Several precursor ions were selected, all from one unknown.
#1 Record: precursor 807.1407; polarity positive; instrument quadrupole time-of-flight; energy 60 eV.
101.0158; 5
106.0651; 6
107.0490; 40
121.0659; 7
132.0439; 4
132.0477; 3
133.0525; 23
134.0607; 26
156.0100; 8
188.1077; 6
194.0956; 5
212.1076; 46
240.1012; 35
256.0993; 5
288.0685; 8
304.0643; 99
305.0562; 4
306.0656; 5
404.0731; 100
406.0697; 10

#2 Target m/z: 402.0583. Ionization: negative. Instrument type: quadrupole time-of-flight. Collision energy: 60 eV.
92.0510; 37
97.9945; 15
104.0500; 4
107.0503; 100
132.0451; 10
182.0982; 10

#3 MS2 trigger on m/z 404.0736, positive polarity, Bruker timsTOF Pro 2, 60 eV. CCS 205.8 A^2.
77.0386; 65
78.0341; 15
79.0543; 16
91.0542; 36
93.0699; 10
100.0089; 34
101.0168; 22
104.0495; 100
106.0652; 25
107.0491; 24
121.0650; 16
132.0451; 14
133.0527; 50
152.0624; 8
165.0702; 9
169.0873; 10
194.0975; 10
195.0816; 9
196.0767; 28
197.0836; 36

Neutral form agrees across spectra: 403.0667 from 807.1407 as [2M+H]+, 403.0656 from 402.0583 as [M-H]-, 403.0663 from 404.0736 as [M+H]+.
- State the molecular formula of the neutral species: C18H17N3O4S2
- Fragment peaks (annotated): from the [M+H]+ precursor, 133.0527 C8H7NO+, 104.0495 C7H6N+, 100.0089 C3H4N2S+, 91.0542 C7H7+, 77.0386 C6H5+
- Give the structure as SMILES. Cc1ccc(OCC(=O)Nc2ccc(S(=O)(=O)Nc3nccs3)cc2)cc1
